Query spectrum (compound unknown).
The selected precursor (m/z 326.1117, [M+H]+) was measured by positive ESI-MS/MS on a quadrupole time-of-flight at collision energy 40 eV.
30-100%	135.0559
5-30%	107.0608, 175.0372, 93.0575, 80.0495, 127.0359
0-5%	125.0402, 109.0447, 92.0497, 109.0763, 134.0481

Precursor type [M+H]+; M(neutral) = 326.1117 - 1.0073 = 325.1044 Da.
Candidates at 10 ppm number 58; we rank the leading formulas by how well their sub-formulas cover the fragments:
C8H14F3N9S -0.2 ppm, 100%
C10H12FN9O3 -0.9 ppm, 100%
C12H15F4N3O3 -1.6 ppm, 100%
C15H14F3N3O2 +1.9 ppm, 100%
The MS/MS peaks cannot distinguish C15H14F3N3O2 from C8H14F3N9S. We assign C15H14F3N3O2 (+1.9 ppm error, RDBE 9).
Product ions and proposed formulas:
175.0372 C8H6F3O+, loss of C7H9N3O
127.0359 C7H5F2+, loss of C8H10FN3O2
125.0402 C7H6FO+, loss of C8H9F2N3O
109.0447 C7H6F+, loss of C8H9F2N3O2; fluorobenzyl
107.0608 C6H7N2+, loss of C9H8F3NO2
93.0575 C6H7N+, loss of C9H8F3N2O2
80.0495 C5H6N+, loss of C10H9F3N2O2
Fragment-to-structure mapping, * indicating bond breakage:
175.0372 *Cc1c(F)cccc1OC(F)F
125.0402 *Cc1c(F)cccc1O*
109.0447 *Cc1c(*)cccc1F
107.0608 *NCc1ccncc1
All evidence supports C15H14F3N3O2 with the connectivity O=C(NCc1ccncc1)NCc1c(F)cccc1OC(F)F.
